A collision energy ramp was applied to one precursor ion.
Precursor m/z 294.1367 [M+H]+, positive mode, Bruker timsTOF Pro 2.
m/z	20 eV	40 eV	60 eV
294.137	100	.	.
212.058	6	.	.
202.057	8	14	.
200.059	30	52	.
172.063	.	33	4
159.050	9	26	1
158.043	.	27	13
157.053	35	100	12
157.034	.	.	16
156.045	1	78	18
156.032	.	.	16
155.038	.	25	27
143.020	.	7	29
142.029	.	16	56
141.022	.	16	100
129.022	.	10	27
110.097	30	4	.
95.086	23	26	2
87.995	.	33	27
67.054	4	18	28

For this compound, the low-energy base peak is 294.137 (C15H21ClN3O+) and the high-energy base peak is 141.022 (C6H6ClN2+).
Q: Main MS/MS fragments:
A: 200.059 C8H11ClN3O+; 172.063 C7H11ClN3+; 157.053 C7H10ClN2+; 156.032 C6H7ClN3+; 155.038 C7H8ClN2+; 141.022 C6H6ClN2+; 110.097 C7H12N+; 95.086 C7H11+
Q: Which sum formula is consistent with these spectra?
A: C15H20ClN3O
Q: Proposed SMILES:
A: CC(C)c1ncc(Cl)c(C(=O)NC(C2CC2)C2CC2)n1
